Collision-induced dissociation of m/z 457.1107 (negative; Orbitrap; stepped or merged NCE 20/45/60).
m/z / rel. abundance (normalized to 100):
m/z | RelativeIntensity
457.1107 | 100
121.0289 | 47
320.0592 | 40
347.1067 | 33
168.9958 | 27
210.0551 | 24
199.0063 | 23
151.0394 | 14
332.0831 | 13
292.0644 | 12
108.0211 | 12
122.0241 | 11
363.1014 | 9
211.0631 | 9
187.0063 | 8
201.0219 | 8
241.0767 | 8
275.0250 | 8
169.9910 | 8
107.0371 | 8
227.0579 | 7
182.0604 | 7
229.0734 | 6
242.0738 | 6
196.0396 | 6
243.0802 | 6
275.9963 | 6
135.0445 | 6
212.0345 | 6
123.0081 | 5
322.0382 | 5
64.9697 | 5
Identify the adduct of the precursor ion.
[M-H]-
MolecularFormula:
C19H26N2O7S2
Candidate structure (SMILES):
CCN(CC)S(=O)(=O)c1ccc(OC)c(NS(=O)(=O)c2cc(OC)ccc2OC)c1
